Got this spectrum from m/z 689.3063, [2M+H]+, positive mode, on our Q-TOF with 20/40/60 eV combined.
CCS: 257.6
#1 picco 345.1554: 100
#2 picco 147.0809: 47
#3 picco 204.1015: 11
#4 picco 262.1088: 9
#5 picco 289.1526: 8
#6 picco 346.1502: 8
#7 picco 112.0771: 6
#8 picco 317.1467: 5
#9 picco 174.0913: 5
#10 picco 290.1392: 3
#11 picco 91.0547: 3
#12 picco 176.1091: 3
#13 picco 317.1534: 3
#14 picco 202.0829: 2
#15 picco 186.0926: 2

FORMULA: C17H20N4O4
FRAGMENTS: 345.1554 C17H21N4O4+; 174.0913 C11H12NO+; 147.0809 C10H11O+
GROUPS: amide, alcohol, methoxy, benzene ring
SMILES: COc1ccc(C2(NC(=O)c3cn(C4COCC4O)nn3)CC2)cc1
